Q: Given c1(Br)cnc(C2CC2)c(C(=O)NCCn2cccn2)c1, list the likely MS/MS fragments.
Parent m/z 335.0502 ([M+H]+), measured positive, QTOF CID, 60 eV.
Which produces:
|| m/e || height ||
|| 89.039 || 11 ||
|| 90.047 || 21 ||
|| 116.049 || 11 ||
|| 117.058 || 100 ||
|| 143.060 || 3 ||
|| 144.045 || 5 ||
|| 144.068 || 3 ||
|| 145.053 || 19 ||
|| 194.969 || 9 ||
|| 222.986 || 3 ||
|| 223.971 || 7 ||
